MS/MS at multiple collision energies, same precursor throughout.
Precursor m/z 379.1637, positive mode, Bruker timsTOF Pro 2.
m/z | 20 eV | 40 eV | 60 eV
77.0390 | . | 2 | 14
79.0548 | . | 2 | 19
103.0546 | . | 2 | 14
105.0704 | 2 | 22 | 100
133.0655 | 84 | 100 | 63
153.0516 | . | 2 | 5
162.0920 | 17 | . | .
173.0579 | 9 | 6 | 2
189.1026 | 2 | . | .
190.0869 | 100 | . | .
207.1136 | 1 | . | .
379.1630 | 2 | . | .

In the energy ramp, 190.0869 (C11H12NO2+) starts as the base peak and 105.0704 (C8H9+) ends as it.
1. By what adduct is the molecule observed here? [M+H]+
2. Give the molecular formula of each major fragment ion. 190.0869 C11H12NO2+; 105.0704 C8H9+; 103.0546 C8H7+; 79.0548 C6H7+; 77.0390 C6H5+
3. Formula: C20H21F3N2O2
4. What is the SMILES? Cc1cc(C)cc(C(=O)NCC(=O)NC(C)c2cccc(C(F)(F)F)c2)c1
